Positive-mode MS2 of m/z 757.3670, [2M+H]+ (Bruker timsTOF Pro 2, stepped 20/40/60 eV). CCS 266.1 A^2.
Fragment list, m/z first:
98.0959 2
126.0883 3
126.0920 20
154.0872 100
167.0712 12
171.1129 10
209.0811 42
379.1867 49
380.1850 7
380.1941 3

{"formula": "C19H26N2O6", "fragments": "379.1867 C19H27N2O6+; 209.0811 C11H13O4+; 154.0872 C8H12NO2+", "smiles": "OC(=O)CC(NC(=O)CN1CCCCCC1=O)c1ccc(OC)c(OC)c1"}
